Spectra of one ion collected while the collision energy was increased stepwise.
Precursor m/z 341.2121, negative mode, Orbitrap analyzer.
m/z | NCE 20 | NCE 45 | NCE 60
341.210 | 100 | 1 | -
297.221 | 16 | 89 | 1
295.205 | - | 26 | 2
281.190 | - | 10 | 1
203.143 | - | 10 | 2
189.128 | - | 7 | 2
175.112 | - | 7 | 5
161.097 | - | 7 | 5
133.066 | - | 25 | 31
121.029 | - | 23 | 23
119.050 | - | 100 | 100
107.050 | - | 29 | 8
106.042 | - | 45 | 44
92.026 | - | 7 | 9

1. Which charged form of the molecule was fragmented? [M-H]-
2. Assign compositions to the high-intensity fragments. 297.221 C21H29O-, 295.205 C21H27O-, 281.190 C20H25O-, 133.066 C9H9O-, 121.029 C7H5O2-, 119.050 C8H7O-, 107.050 C7H7O-, 106.042 C7H6O-
3. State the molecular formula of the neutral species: C22H30O3
4. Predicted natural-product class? Polyketides > Aromatic polyketides > Catechols with side chains
5. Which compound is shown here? 2-Hydroxy-6-pentadeca-8,11,14-trienylbenzoic acid
6. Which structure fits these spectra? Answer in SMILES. C=CCC=CCC=CCCCCCCCc1cccc(O)c1C(=O)O
7. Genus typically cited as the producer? Anacardium
